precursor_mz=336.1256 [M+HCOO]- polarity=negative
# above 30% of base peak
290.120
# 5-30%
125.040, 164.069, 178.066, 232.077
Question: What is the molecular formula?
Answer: C16H18FNO3
Question: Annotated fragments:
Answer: 290.120 C16H17FNO3-
Question: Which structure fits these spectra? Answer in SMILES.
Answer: CC(NC(=O)C1CC(C)(O)C1)c1cc2cc(F)ccc2o1
Question: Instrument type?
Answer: Bruker timsTOF Pro 2
Question: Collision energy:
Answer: 20 eV
Question: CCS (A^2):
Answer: 180.1
